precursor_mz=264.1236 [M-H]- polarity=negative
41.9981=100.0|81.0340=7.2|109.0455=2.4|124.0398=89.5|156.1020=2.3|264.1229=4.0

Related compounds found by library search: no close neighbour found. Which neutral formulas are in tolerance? C9H20ClN5O2 (+1.2 ppm), C8H20N5O3P (+1.9 ppm), C14H19NO4 (-2.0 ppm), C7H16FN7O3 (+3.8 ppm), C7H19N7O2S (-4.6 ppm); 7 CHNOPSFCl formulas within 5 ppm. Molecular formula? C14H19NO4. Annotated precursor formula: C14H18NO4-. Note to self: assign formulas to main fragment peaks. 124.0398 C6H6NO2-, 81.0340 C5H5O-, 41.9981 CNO-. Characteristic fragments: 41.9981 = cyanate. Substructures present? carboxylic acid, amide, furan. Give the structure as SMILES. Cc1occc1C(=O)NC1CCCCCC1C(=O)O. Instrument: Orbitrap ID-X. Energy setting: NCE 45.
